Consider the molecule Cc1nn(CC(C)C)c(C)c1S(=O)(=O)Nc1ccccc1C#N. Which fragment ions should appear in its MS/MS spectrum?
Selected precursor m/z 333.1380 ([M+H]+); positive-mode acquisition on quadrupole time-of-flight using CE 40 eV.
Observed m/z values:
mz: 152.131 159.023 97.076 109.076 96.069 117.045 95.061 118.052
relative abundance: 100.0 68.3 59.4 41.2 37.8 19.6 17.3 11.3
